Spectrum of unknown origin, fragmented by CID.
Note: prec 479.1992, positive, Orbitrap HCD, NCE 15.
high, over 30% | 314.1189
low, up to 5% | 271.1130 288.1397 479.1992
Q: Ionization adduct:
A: [M+H]+
Q: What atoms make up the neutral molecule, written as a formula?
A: C27H27FN2O5
Q: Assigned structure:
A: COc1cc2c(cc1OC)C(c1ccc(F)cc1)N(C(=O)NC(Cc1ccccc1)C(=O)O)CC2
